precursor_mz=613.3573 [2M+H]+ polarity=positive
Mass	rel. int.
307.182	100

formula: C17H23FN2O2
fragments: 307.182 C17H24FN2O2+
instrument: Bruker timsTOF Pro 2
collision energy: 20 eV
ccs: 250.9
